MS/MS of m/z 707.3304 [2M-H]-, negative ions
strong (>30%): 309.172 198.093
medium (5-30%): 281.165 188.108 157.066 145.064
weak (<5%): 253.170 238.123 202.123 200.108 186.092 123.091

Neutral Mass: 354.1692
Formula: C19H22N4O3
Precursor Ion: C38H43N8O6-
Fragments: 309.172 C18H21N4O-; 198.093 C13H12NO-; 188.108 C12H14NO-; 157.066 C11H9O-; 145.064 C10H9O-
Rdbe: 11
Name: rac-1-{1-[(1R,2R)-2-(3-methylphenyl)cyclopropanecarbonyl]piperidin-3-yl}-1H-1,2,3-triazole-4-carboxylic acid
Smiles: Cc1cccc(C2CC2C(=O)N2CCCC(n3cc(C(=O)O)nn3)C2)c1
Instrument: Bruker timsTOF Pro 2
Collision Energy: 60 eV
Ccs: 265.7
